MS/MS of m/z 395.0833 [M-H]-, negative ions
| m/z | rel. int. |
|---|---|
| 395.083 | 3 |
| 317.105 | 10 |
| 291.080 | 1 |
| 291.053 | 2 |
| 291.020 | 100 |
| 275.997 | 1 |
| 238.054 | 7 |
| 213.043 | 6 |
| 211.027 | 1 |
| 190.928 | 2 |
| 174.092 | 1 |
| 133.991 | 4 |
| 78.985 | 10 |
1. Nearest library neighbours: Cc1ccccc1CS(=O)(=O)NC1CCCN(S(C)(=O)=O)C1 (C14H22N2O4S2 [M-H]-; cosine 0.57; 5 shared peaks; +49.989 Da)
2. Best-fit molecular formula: C18H21ClN2O4S
3. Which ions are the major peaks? 317.105 C17H18ClN2O2-; 291.020 C10H12ClN2O4S-; 238.054 C11H12NO3S-; 213.043 C9H10ClN2O2-; 78.985 CH3O2S-
4. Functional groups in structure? amide, methoxy, sulfonamide, benzene ring, aryl chloride
5. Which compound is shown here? N-(3-chloro-4-methoxyphenyl)-2-[(methylsulfonyl)(2-phenylethyl)amino]acetamide
6. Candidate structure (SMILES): O=S(C)(=O)N(CCc1ccccc1)CC(=O)Nc1ccc(OC)c(Cl)c1
7. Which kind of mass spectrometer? Orbitrap ID-X
8. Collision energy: NCE 20
